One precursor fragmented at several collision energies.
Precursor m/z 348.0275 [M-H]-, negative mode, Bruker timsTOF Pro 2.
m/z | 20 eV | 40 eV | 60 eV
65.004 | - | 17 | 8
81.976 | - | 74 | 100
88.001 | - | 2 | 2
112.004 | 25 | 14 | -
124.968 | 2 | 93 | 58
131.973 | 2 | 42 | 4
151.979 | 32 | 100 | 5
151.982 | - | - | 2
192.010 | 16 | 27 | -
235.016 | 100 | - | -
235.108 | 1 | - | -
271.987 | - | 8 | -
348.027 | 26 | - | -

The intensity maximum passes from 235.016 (C8H6F3N2OS-) at low energy to 81.976 (C3NS-) at high energy.
FORMULA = C12H10F3N3O4S
SMILES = FC(F)(F)c1csc(C(CC)NC(=O)c2ccc([N+](=O)[O-])o2)n1
